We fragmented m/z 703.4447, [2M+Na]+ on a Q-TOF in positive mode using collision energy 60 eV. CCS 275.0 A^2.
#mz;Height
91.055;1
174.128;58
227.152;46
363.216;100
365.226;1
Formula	C20H28N4O
Smiles	Cc1cc(C)n(CC(=O)N(C)C2CCCN(Cc3ccccc3)C2)n1
